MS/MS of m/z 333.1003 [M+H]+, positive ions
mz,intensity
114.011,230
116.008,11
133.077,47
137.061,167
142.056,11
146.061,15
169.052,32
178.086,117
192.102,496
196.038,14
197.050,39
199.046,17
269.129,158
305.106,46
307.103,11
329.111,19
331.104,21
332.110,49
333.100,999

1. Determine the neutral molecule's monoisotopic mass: 332.0928
2. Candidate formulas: C17H17ClN2O3 (+0.8 ppm), C10H19F2N2O6P (-5.6 ppm), C11H22Cl2N2O5 (+7.4 ppm); 79 CHNOPSFCl formulas within 10 ppm
3. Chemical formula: C17H17ClN2O3
4. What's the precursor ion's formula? C17H18ClN2O3+
5. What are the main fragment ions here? 305.106 C16H18ClN2O2+; 269.129 C16H17N2O2+; 192.102 C11H14NO2+; 178.086 C10H12NO2+; 169.052 C8H10ClN2+; 137.061 C8H9O2+; 133.077 C8H9N2+; 114.011 C5H5ClN+
6. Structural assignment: c1nccc(C(=O)N(Cc2ccc(O)c(OC)c2)C2CC2)c1Cl
7. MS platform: Bruker timsTOF Pro 2
8. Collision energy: 20 eV
9. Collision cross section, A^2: 174.5
